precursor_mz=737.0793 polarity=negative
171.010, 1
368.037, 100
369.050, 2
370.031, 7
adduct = [2M-H]-
formula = C16H16ClNO5S
instrument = Bruker timsTOF Pro 2
collision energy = 20 eV
ccs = 248.8
